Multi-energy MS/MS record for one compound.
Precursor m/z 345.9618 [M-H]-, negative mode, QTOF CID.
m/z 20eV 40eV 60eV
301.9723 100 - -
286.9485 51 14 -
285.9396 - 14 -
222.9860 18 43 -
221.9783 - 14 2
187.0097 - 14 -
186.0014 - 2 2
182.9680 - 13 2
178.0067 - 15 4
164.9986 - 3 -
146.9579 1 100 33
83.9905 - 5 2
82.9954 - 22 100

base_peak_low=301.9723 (C11H9ClNO3S2-); base_peak_high=82.9954 (C4H3S-)
{"fragments": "301.9723 C11H9ClNO3S2-, 286.9485 C10H6ClNO3S2-, 285.9396 C10H5ClNO3S2-, 146.9579 C4H3O2S2-, 82.9954 C4H3S-", "formula": "C12H10ClNO5S2", "smiles": "COc1ccc(Cl)c(C(=O)O)c1NS(=O)(=O)c1ccsc1", "name": "6-chloro-3-methoxy-2-(thiophene-3-sulfonamido)benzoic acid"}
